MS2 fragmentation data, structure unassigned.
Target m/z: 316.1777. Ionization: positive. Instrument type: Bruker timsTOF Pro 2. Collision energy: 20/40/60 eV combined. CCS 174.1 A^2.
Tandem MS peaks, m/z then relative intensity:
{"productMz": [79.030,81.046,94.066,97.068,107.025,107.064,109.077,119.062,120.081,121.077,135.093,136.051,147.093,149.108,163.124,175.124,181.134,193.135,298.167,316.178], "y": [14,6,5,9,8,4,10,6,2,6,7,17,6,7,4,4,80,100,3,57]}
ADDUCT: [M+H]+
NEUTRAL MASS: 315.1695
PRECURSOR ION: C16H22N5O2+
FRAGMENTS: 193.135 C11H17N2O+, 181.134 C10H17N2O+, 136.051 C6H6N3O+
FORMULA: C16H21N5O2
RDBE: 9
GROUPS: amide; pyrazole; pyrimidine
SMILES: CCn1nccc1C1OCCCC1CNC(=O)c1ccncn1
